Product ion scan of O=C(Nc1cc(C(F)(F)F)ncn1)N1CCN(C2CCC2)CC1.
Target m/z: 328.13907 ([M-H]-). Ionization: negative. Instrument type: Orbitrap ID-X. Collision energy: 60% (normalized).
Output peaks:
# above 30% of base peak
162.02782 [C5H3F3N3-]; 188.00705 [C6HF3N3O-]
# 5-30%
41.99808 [CNO-]; 300.10724 [C12H13F3N5O-]
# below 5%
56.05010 [C3H6N-]; 65.01402 [C3HN2-]; 66.00927; 68.05005 [C4H6N-]; 93.00901; 111.09229 [C6H11N2-]
